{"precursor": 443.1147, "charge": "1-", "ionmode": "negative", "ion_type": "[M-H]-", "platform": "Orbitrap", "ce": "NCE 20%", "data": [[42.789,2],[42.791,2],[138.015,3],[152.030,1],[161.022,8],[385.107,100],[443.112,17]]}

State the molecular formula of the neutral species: C21H23F3O5S. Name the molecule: Seladelpar. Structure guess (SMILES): CCOC(COc1ccc(C(F)(F)F)cc1)CSc1ccc(OCC(=O)O)c(C)c1.
